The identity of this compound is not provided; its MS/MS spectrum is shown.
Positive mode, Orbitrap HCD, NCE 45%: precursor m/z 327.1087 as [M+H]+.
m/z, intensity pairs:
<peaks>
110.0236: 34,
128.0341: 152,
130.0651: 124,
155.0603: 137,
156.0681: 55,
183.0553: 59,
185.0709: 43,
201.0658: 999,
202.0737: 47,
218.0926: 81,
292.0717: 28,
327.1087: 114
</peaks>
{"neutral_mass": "326.1015", "precursor_ion": "C16H15N4O4+", "formula": "C16H14N4O4", "smiles": "Cc1ocnc1C(=O)NCc1cccc(-n2ccc(C(=O)O)n2)c1"}
